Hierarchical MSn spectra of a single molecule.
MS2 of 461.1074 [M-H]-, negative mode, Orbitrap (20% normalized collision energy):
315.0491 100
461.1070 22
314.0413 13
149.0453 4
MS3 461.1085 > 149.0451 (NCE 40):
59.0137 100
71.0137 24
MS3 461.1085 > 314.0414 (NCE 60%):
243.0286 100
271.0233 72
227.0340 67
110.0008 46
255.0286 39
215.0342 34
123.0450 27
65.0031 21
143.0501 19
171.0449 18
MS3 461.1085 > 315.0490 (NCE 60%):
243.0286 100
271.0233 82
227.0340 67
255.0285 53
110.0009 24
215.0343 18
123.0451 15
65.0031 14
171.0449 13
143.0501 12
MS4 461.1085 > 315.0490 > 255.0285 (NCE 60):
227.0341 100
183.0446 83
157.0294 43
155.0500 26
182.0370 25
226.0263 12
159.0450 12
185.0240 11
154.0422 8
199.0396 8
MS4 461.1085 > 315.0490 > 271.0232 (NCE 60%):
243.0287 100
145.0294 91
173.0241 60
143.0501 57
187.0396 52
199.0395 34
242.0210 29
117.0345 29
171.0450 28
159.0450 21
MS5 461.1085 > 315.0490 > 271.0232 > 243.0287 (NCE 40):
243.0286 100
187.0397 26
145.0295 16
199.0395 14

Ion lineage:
C22H21O11- -(C17H12O6)-> C5H9O5-
C22H21O11- -(C6H11O4)-> C16H10O7-
C22H21O11- -(C6H10O4)-> C16H11O7- -(C2H4O2)-> C14H7O5-
C22H21O11- -(C6H10O4)-> C16H11O7- -(C2H4O)-> C14H7O6- -(CO)-> C13H7O5-
{"formula": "C22H22O11", "class": "Flavonoid glycosides", "smiles": "COc1cc(O)c2c(=O)c(OC3OC(C)C(O)C(O)C3O)c(-c3ccc(O)cc3)oc2c1O"}
